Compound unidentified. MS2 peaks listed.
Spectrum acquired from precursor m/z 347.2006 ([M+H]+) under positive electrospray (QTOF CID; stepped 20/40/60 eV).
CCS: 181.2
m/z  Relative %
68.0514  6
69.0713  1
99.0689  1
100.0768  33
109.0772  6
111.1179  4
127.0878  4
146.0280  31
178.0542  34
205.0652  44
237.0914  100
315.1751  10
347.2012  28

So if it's [M+H]+, the molecule itself is 347.2006 - 1.0073 = 346.1933 Da.
Taking C16H30N2O4S from the 37 candidates at 10 ppm (+2.0 ppm error, RDBE 3).
Product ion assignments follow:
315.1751 C15H27N2O3S+, loss of methanol (CH4O)
178.0542 C6H12NO3S+, loss of C10H19NO
146.0280 C5H8NO2S+, loss of C11H23NO2
111.1179 C8H15+, loss of C8H16N2O4S
109.0772 C6H9N2+, loss of C10H22O4S
100.0768 C5H10NO+, loss of C11H21NO3S
68.0514 C4H6N+, loss of C12H25NO4S
Putative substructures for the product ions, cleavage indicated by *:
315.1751 *C1CC(C(=O)N(C)C(C)C2CCCCC2)N(S(C)(=O)=O)C1
178.0542 *C1CC(OC)CN1S(C)(=O)=O
146.0280 *C1CC(*)N(S(C)(=O)=O)C1
111.1179 *C(C)C1CCCCC1
Verdict: COC1CC(C(=O)N(C)C(C)C2CCCCC2)N(S(C)(=O)=O)C1 (formula C16H30N2O4S).
